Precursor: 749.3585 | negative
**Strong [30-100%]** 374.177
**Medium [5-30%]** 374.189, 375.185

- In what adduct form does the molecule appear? [2M-H]-
- Monoisotopic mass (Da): 375.1834
- MolecularFormula: C24H25NO3
- Peak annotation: 374.177 C24H24NO3-
- Which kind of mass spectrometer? Bruker timsTOF Pro 2
- Energy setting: 20 eV
- CCS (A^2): 276.4
